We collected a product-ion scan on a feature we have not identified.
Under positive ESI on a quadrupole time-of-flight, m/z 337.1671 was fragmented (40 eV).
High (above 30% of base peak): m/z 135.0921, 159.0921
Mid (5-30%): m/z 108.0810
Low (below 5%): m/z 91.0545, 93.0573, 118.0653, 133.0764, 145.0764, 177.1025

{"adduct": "[M+H]+", "neutral_mass": "336.1586", "precursor_ion": "C19H21N4O2+", "fragments": "177.1025 C10H13N2O+; 159.0921 C10H11N2+; 135.0921 C8H11N2+; 133.0764 C8H9N2+; 118.0653 C8H8N+; 108.0810 C7H10N+", "formula": "C19H20N4O2", "rdbe": "12", "groups": "amide, aniline nitrogen, benzene ring", "smiles": "CC(=O)Nc1ccc(C)cc1NCc1nc(-c2cccc(C)c2)no1", "name": "N-[4-methyl-2-({[3-(3-methylphenyl)-1,2,4-oxadiazol-5-yl]methyl}amino)phenyl]acetamide"}
